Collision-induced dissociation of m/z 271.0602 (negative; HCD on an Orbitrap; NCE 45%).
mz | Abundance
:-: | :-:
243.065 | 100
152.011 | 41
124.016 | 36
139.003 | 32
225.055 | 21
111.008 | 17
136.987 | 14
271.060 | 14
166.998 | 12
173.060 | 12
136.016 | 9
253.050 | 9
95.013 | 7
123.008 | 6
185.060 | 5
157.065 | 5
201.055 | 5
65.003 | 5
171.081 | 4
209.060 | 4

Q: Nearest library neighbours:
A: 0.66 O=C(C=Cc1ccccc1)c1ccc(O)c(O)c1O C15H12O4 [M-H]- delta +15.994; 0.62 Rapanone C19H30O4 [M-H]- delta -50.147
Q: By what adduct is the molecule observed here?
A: [M-H]-
Q: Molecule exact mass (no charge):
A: 272.0685
Q: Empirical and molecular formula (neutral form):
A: C15H12O5
Q: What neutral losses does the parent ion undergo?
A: CO (carbon monoxide) to 243.065
Q: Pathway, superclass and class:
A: Shikimates and Phenylpropanoids / Flavonoids / Flavanones
Q: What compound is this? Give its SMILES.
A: O=C1CC(c2ccccc2)Oc2cc(O)c(O)c(O)c21
Q: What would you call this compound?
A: (2S)-dihydrobaicalein
Q: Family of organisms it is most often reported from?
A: Rhytismataceae
